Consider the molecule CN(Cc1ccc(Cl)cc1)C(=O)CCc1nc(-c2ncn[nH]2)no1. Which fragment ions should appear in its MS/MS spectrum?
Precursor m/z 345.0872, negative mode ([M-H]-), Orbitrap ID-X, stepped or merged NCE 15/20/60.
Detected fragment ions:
66.0094	7	C2N3-
80.0250	8
108.0314	100	C3H2N5-
148.0153	13
162.0418	6	C6H4N5O-
190.0372	27	C7H4N5O2-
261.0440	8	C13H10ClN2O2-
345.0877	9	C15H14ClN6O2-
